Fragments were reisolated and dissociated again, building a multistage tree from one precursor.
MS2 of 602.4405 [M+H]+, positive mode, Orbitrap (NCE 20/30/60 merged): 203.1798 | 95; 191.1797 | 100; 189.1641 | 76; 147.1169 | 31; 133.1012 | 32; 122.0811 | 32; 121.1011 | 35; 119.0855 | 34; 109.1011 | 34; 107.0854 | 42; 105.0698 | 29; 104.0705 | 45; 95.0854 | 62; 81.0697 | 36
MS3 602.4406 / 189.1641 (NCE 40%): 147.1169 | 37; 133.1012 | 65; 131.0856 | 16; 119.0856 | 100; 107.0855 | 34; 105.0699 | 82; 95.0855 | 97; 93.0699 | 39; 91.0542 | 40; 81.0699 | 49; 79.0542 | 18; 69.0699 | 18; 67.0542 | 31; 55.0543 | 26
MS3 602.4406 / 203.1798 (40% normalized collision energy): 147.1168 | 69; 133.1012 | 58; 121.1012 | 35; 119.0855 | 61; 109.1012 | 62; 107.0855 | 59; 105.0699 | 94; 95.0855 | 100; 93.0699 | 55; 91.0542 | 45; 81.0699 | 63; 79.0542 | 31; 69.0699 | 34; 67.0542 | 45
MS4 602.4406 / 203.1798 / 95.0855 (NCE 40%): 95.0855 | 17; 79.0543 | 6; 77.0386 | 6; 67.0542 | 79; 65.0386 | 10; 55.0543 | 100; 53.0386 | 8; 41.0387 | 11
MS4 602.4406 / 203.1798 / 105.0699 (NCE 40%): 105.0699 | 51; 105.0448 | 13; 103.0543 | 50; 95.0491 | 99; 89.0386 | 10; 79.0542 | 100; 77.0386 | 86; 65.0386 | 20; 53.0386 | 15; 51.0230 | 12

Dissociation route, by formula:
C36H60NO6+, minus C22H39NO6 gives C14H21+
C36H60NO6+, minus C21H37NO6 gives C15H23+, minus C8H12 gives C7H11+
C36H60NO6+, minus C21H37NO6 gives C15H23+, minus C7H14 gives C8H9+
FORMULA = C36H59NO6
SMILES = C(=C)(C)C1CCC2(C(=O)OCC(N)(CO)CO)CCC3(C)C(CCC4C5(C)CCC(OC(C)=O)C(C)(C)C5CCC43C)C12
